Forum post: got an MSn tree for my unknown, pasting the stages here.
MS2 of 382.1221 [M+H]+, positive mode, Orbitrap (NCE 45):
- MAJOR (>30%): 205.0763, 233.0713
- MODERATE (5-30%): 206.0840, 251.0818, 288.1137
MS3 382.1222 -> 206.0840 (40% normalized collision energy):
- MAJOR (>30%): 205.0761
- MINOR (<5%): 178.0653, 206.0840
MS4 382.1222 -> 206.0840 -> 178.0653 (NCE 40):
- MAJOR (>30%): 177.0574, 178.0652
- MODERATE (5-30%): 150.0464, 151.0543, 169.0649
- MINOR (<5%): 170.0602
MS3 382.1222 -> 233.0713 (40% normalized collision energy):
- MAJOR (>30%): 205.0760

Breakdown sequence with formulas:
C20H20N3O3S+ -(C5H11NO2S)-> C15H9N2O+
Give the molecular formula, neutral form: C20H19N3O3S
Structure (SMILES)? CSCCC(NC(=O)c1cc(-c2ccccn2)nc2ccccc12)C(=O)O
